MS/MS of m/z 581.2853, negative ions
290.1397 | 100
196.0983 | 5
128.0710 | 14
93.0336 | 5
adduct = [2M-H]-
formula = C16H21NO4
precursor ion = C32H41N2O8-
fragments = 290.1397 C16H20NO4-; 196.0983 C10H14NO3-; 128.0710 C6H10NO2-; 93.0336 C6H5O-
groups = carboxylic acid; amide; benzene ring; pyrrolidine
smiles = CC1(C(=O)O)CCN(C(=O)CCCOc2ccccc2)C1
name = 3-methyl-1-(4-phenoxybutanoyl)pyrrolidine-3-carboxylic acid
instrument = Bruker timsTOF Pro 2
collision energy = 40 eV
ccs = 240.3
